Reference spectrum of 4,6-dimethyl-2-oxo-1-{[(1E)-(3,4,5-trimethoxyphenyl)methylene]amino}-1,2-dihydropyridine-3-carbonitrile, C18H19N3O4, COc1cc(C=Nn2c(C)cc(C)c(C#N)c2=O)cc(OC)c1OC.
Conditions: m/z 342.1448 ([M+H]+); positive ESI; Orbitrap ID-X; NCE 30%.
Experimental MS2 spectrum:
#m/z (Th)	Int.	Ion
79.054	0.09
81.070	0.05
95.049	0.02
96.057	0.02
109.065	0.08	C7H9O+
111.080	0.04	C7H11O+
122.036	0.05	C7H6O2+
124.052	0.09	C7H8O2+
128.047	0.02
139.075	0.30	C8H11O2+
149.071	1.00	C8H9N2O+
152.047	0.29	C8H8O3+
156.042	0.05
167.070	0.64	C9H11O3+
185.081	0.61
194.081	0.73	C10H12NO3+
